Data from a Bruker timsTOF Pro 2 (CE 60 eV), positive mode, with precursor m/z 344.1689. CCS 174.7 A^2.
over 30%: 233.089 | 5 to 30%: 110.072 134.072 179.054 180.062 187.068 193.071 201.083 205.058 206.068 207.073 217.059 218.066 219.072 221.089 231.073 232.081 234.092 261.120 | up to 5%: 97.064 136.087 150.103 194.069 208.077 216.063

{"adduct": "[M+H]+", "formula": "C18H19F2N5", "smiles": "Cc1cc(N2CCCC(c3nncn3C)C2)c2ccc(F)c(F)c2n1"}
